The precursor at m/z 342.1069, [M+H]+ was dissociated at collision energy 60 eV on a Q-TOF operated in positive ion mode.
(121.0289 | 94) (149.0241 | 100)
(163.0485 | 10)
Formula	C15H14F3N3O3
Groups	amide, benzene ring, imidazole, trifluoromethyl
Smiles	C1Oc2ccc(C(=O)N(C)Cc3nccn3CC(F)(F)F)cc2O1
